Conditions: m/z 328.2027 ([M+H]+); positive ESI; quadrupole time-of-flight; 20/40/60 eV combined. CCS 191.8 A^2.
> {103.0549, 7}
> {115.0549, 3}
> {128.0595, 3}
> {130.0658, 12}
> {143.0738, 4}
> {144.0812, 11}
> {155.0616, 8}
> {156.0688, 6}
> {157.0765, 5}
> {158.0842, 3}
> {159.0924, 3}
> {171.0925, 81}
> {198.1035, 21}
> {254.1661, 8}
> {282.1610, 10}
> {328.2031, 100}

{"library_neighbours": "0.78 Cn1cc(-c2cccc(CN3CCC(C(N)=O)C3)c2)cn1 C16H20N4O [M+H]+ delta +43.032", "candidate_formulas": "C12H25N9S (+0.2 ppm), C14H28F3N3S (-0.6 ppm), C19H25N3O2 (+2.3 ppm), C13H30ClN3O4 (+9.0 ppm); 27 CHNOPSFCl formulas within 10 ppm", "formula": "C19H25N3O2", "fragments": "282.1610 C17H20N3O+; 254.1661 C16H20N3+; 198.1035 C12H12N3+; 171.0925 C11H11N2+; 144.0812 C10H10N+", "smiles": "CCOC1(C(=O)NCc2cccc(-c3cnn(C)c3)c2)CCCC1", "name": "1-ethoxy-N-{[3-(1-methyl-1H-pyrazol-4-yl)phenyl]methyl}cyclopentane-1-carboxamide"}
